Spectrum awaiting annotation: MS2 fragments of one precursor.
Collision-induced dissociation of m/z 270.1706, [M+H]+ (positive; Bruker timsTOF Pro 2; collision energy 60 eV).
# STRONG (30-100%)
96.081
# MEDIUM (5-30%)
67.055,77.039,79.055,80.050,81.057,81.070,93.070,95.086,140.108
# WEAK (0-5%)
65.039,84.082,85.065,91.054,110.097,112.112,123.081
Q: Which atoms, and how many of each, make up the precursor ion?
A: C14H24NO4+
Q: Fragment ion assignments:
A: 96.081 C6H10N+; 95.086 C7H11+; 81.070 C6H9+; 79.055 C6H7+; 67.055 C5H7+
Q: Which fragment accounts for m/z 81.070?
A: C6H9+
Q: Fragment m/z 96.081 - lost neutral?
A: C8H14O4
Q: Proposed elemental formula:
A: C14H23NO4
Q: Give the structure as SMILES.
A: O=C(O)CCC1CCCN(C(=O)C2CCCOC2)C1
